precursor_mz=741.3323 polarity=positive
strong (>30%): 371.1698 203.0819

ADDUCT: [2M+H]+
NEUTRAL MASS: 370.1617
FORMULA: C17H21F3N4O2
FRAGMENTS: 203.0819 C11H11N2O2+
SMILES: N1(C)CCC(=O)Nc2cc(C(=O)N3CCN(CC(F)(F)F)CC3)ccc21
INSTRUMENT: Bruker timsTOF Pro 2
COLLISION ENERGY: 20/40/60 eV combined
CCS: 267.4
